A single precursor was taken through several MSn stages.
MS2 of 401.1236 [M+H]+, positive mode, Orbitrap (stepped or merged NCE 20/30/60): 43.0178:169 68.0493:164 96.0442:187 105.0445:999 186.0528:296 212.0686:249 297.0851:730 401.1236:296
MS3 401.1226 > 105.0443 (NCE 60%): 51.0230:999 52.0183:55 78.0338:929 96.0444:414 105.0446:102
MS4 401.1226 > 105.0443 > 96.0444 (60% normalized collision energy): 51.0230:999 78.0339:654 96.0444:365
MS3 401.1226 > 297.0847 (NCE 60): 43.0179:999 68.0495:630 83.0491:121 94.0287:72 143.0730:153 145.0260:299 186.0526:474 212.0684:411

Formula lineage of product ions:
C20H16F3N4O2+ -(C14H11F3N2O2)-> C6H5N2+
C20H16F3N4O2+ -(C6H4N2)-> C14H12F3N2O2+
What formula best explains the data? C20H15F3N4O2. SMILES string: CC(=O)C1=C(C)N(c2cccc(C(F)(F)F)c2)C(=O)NC1c1ccc(C#N)nc1.
